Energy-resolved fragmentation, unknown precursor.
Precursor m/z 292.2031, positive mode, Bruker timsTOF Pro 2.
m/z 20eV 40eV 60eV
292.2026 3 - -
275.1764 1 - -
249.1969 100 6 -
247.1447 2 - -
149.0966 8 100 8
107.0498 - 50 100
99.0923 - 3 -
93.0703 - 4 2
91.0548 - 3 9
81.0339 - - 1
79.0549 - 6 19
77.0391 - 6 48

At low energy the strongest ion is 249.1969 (C15H25N2O+), but at high energy 107.0498 (C7H7O+) outgrows it.
ADDUCT: [M+H]+
FRAGMENTS: 249.1969 C15H25N2O+; 149.0966 C10H13O+; 107.0498 C7H7O+; 79.0549 C6H7+; 77.0391 C6H5+
FORMULA: C16H25N3O2
SMILES: CCCOc1cccc(CN2CCCN(C(N)=O)CC2)c1
NAME: 4-[(3-propoxyphenyl)methyl]-1,4-diazepane-1-carboxamide
